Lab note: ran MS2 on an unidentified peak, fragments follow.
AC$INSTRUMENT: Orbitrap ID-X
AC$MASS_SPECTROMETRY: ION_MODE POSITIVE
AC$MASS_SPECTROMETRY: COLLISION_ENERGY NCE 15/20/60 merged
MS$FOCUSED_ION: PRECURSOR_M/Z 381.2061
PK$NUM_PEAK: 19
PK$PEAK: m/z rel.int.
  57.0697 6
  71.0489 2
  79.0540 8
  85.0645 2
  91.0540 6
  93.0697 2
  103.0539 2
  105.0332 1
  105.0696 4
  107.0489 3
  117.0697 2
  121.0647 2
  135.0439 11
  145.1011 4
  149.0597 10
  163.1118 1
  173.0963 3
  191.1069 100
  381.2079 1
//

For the [M+H]+ case the neutral comes to 381.2061 - 1.0073 = 380.1988 Da.
30 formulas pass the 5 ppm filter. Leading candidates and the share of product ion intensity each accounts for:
C24H28O4 +0.2 ppm, 100%
C17H28N6O2S -1.6 ppm, 100%
C19H29ClN4O2 +2.4 ppm, 100%
C21H29FO5 -2.8 ppm, 100%
Fragment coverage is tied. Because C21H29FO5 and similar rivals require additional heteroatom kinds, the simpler C24H28O4 is chosen (+0.2 ppm; RDBE 11).
Assign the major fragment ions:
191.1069 C12H15O2+, loss of C12H14O2
149.0597 C9H9O2+, loss of C15H20O2
135.0439 C8H7O2+, loss of C16H22O2
79.0540 C6H7+, loss of C18H22O4
57.0697 C4H9+, loss of C20H20O4; butyl cation
For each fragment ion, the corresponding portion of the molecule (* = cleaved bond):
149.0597 *CC1=C(*)C(=O)OC1=CCCC
135.0439 *C1=C(*)C(=CCCC)OC1=O
Assigned: Levistilide A / C24H28O4 / CCCC=C1OC(=O)C2=C1CCC1C3C=C4C(=O)OC(=CCCC)C4(CC3)C21
Which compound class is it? Organoheterocyclic compounds > Dihydrofurans > Furanones
Source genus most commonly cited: Ligusticum
